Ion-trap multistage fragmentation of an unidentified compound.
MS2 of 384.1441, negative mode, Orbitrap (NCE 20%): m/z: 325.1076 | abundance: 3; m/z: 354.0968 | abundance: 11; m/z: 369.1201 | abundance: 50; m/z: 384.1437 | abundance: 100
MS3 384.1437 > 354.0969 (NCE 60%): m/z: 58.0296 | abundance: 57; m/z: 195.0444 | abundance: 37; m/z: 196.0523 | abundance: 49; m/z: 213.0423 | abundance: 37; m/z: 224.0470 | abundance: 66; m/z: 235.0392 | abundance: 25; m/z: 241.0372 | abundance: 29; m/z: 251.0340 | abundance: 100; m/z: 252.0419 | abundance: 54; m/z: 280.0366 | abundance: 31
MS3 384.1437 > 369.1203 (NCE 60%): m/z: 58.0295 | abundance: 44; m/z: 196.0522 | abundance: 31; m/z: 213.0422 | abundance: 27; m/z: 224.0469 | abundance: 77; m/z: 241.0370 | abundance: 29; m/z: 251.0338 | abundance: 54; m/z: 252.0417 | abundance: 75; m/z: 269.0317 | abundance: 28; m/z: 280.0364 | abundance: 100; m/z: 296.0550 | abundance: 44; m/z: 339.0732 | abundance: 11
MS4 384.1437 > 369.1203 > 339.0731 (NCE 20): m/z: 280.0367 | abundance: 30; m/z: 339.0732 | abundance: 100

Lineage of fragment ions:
C21H22NO6- -(C2H6)-> C19H16NO6-
C21H22NO6- -(CH3)-> C20H19NO6- -(C2H6)-> C18H13NO6-
1. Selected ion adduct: [M-H]-
2. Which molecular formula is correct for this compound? C21H23NO6
3. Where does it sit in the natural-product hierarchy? Alkaloids; Tyrosine alkaloids
4. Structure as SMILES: c1c2c(ccc(OC)c1=O)-c1c(cc(O)c(OC)c1OC)CCC2NC(C)=O
5. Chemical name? 3-Desmethylcolchicine
